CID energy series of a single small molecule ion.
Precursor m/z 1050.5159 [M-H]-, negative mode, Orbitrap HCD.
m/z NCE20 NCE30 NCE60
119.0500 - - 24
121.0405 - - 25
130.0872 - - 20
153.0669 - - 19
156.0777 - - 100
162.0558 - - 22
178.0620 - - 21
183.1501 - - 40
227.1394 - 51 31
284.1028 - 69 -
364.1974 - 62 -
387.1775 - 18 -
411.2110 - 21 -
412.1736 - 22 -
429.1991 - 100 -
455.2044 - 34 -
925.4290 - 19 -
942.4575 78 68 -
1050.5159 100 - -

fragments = 942.4575 C45H60N13O10-; 284.1028 C15H14N3O3-; 227.1394 C11H19N2O3-; 183.1501 C10H19N2O-; 130.0872 C6H12NO2-; 121.0405 C6H5N2O-; 119.0500 C8H7O-
formula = C52H69N13O11
smiles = CCC(C)C(NC(=O)C1CCCN1C(=O)C(Cc1cnc[nH]1)NC(=O)C(CCCCNC(=O)C(CCCN=C(N)N)NC(=O)OCc1ccccc1)NC(=O)C(Cc1ccc(O)cc1)NC(=O)c1cccnc1)C(=O)O
